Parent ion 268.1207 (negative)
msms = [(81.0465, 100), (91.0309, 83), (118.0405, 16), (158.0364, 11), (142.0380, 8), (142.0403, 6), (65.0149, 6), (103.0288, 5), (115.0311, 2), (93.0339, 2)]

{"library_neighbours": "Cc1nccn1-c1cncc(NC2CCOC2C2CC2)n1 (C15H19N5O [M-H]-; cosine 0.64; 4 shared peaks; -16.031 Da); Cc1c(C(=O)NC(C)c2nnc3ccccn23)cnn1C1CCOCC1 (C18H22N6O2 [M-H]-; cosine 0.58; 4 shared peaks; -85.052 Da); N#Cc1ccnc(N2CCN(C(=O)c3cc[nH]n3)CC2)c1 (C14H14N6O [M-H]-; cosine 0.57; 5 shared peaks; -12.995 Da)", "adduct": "[M-H]-", "formula": "C14H15N5O", "smiles": "Cn1cc(C2OCCC2Nc2cc(C#N)ccn2)cn1", "instrument": "Bruker timsTOF Pro 2", "collision_energy": "60 eV", "ccs": "164.7"}
